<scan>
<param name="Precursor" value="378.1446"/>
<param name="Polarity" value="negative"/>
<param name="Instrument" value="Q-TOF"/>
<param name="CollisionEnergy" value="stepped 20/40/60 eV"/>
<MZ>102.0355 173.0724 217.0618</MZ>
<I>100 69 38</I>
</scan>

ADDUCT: [M-H]-
FORMULA: C21H21N3O4
SMILES: CCn1nc(C(=O)OCC(=O)Nc2cc(C)ccc2C)c2ccccc2c1=O
